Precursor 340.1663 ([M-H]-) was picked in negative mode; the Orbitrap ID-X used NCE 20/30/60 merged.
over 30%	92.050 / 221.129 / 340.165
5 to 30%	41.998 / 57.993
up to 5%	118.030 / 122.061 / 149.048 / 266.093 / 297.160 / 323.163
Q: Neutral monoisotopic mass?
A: 341.1739
Q: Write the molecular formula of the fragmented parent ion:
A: C19H22N3O3-
Q: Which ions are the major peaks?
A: 221.129 C12H17N2O2-, 122.061 C7H8NO-, 92.050 C6H6N-, 57.993 CNO2-, 41.998 CNO-
Q: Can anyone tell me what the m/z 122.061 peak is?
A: C7H8NO-
Q: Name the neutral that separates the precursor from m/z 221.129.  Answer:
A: C7H5NO
Q: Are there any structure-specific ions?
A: 41.998 = cyanate
Q: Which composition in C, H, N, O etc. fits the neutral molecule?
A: C19H23N3O3
Q: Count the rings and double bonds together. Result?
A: 10
Q: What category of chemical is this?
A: Benzenoids > Benzene and substituted derivatives > N-phenylureas
Q: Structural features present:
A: amide, urea, benzene ring
Q: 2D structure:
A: CCCCN(Cc1ccc(C(=O)NO)cc1)C(=O)Nc1ccccc1
Q: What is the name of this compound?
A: Nexturastat A
